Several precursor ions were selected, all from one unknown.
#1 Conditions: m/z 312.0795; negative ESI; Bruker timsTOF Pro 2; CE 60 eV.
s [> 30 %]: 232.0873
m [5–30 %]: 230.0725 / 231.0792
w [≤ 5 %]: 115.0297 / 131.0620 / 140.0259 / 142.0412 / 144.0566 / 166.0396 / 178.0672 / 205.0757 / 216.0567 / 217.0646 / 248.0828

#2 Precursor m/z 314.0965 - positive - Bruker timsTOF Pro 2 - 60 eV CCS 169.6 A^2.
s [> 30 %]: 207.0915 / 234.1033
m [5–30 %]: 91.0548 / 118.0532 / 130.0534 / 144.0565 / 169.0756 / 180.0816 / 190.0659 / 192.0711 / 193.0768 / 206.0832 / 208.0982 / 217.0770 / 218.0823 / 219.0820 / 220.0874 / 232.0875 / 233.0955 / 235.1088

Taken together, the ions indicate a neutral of 313.0868 from 312.0795 as [M-H]-; 313.0892 from 314.0965 as [M+H]+.
formula: C16H15N3O2S
fragments: from the [M+H]+ precursor, 234.1033 C15H12N3+; 233.0955 C15H11N3+; 232.0875 C15H10N3+; 220.0874 C14H10N3+; 91.0548 C7H7+
smiles: c1ccc(C)cc1Nc1ncnc2ccc(S(C)(=O)=O)cc12
